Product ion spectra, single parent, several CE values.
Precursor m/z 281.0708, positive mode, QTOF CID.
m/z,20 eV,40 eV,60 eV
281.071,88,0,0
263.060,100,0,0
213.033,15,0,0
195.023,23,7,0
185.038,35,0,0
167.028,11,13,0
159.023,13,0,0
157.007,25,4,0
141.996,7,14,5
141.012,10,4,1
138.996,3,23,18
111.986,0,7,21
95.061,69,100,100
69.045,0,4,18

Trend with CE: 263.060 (C11H11N4O2S+) dominant early, 95.061 (C5H7N2+) dominant late.
Adduct: [M+H]+
Fragments: 263.060 C11H11N4O2S+, 213.033 C8H9N2O3S+, 195.023 C8H7N2O2S+, 185.038 C7H9N2O2S+, 167.028 C7H7N2OS+, 159.023 C5H7N2O2S+, 157.007 C5H5N2O2S+, 141.996 C5H4NO2S+
Formula: C11H12N4O3S
Smiles: n1(C(C)C(=O)NCc2nc(C(=O)O)cs2)cccn1
